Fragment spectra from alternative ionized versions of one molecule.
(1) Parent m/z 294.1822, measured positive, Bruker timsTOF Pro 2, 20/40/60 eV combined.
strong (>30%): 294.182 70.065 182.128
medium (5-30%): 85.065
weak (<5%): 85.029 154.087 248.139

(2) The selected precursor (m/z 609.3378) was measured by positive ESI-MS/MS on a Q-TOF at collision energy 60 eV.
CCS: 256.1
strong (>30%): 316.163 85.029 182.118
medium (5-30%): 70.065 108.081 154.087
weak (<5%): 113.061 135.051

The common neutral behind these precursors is 293.1749 from 294.1822 as [M+H]+; 293.1743 from 609.3378 as [2M+Na]+.
Q: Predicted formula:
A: C15H23N3O3
Q: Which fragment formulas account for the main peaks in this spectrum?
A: from the [2M+Na]+ precursor, 316.163 C15H23N3NaO3+, 182.118 C10H16NO2+, 108.081 C7H10N+, 85.029 C4H5O2+, 70.065 C4H8N+
Q: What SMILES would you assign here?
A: CCOC1CC1C(=O)N1CCCC1c1noc(C(C)C)n1
